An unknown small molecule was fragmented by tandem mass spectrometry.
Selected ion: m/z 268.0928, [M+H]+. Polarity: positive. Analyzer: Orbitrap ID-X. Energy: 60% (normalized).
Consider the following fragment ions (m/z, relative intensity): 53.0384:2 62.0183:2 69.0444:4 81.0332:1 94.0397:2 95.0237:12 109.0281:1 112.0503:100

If [M+H]+ is correct, the neutral compound is 268.0928 - 1.0073 = 267.0855 Da.
Even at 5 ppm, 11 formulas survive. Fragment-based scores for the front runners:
C11H13N3O5 0.0 ppm, 99%
C9H15F2N3O2S +0.8 ppm, 100%
C12H9N7O -5.0 ppm, 98%
Fragments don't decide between C11H13N3O5 and C9H15F2N3O2S here. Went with C11H13N3O5 (0.0 ppm, RDBE 7).
Annotated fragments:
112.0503 C4H6N3O+, loss of C7H8O4
95.0237 C4H3N2O+, loss of C7H11NO4
69.0444 C3H5N2+, loss of C8H9NO5
What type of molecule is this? Nucleosides, nucleotides, and analogues > Pyrimidine nucleosides
Top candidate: ethynylcytidine, C11H13N3O5, SMILES C#CC1(O)C(CO)OC(n2ccc(N)nc2=O)C1O
